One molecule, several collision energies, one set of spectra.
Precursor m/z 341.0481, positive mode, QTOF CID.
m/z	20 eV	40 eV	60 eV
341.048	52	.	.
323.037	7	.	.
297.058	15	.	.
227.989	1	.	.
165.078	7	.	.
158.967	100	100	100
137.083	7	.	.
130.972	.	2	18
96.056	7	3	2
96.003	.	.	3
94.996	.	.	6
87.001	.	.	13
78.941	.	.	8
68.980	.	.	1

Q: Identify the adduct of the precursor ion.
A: [M+H]+
Q: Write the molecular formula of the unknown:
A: C13H13ClN4O3S
Q: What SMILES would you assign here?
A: Cc1csc(C(=O)N2Cc3nnc(C)n3CC2C(=O)O)c1Cl
